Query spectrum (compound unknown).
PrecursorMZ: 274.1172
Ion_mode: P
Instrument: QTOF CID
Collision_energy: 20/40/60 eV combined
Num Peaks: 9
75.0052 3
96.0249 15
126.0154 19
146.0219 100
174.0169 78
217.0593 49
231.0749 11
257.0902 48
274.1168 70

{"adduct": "[M+H]+", "formula": "C12H14F3N3O", "groups": "amide; secondary amine; pyridine; piperazine; trifluoromethyl", "smiles": "CC1CNCCN1C(=O)c1ccc(C(F)(F)F)nc1", "name": "2-methyl-1-[6-(trifluoromethyl)pyridine-3-carbonyl]piperazine"}
